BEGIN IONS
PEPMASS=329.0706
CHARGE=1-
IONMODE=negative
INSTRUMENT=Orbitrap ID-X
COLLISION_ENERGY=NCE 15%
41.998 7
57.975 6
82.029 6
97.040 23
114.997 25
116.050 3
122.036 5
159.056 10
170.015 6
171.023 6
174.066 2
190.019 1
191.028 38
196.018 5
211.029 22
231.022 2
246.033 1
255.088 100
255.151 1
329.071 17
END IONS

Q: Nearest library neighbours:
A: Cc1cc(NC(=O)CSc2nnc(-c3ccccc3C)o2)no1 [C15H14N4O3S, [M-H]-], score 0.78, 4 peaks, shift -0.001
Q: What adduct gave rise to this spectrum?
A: [M-H]-
Q: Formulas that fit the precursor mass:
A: C13H16F2N4S2 (-1.7 ppm), C15H14N4O3S (-2.4 ppm), C14H19Cl2F3O (+4.2 ppm), C11H17ClF2N2O5 (-4.6 ppm); 40 CHNOPSFCl formulas within 5 ppm
Q: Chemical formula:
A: C15H14N4O3S
Q: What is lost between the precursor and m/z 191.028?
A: C6H6N2O2
Q: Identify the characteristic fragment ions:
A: 41.998 = cyanate
Q: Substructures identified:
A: amide; thioether; benzene ring
Q: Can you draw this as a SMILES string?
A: Cc1cc(NC(=O)CSc2nnc(Cc3ccccc3)o2)no1
